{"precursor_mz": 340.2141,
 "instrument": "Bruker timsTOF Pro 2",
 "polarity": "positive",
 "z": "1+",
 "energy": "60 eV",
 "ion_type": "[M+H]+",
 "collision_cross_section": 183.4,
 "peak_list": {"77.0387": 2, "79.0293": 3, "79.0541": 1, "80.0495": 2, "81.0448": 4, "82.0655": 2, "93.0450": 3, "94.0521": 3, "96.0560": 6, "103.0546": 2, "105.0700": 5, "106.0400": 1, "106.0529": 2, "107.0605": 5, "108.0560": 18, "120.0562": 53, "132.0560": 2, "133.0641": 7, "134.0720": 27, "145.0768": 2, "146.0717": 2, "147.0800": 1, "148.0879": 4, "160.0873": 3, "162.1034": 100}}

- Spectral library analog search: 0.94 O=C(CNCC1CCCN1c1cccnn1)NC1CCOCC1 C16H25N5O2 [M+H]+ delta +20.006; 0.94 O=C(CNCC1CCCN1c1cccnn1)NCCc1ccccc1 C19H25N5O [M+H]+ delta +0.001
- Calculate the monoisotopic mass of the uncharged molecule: 339.2059
- Deduce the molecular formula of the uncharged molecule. C19H25N5O
- What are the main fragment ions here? 162.1034 C9H12N3+, 134.0720 C7H8N3+, 133.0641 C9H9O+, 120.0562 C6H6N3+, 108.0560 C5H6N3+, 107.0605 C6H7N2+, 105.0700 C8H9+, 96.0560 C4H6N3+
- Neutral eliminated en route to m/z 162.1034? C10H14N2O
- Structure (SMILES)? CC(NC(=O)CNCC1CCCN1c1cccnn1)c1ccccc1
- Any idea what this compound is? N-(1-phenylethyl)-2-({[1-(pyridazin-3-yl)pyrrolidin-2-yl]methyl}amino)acetamide
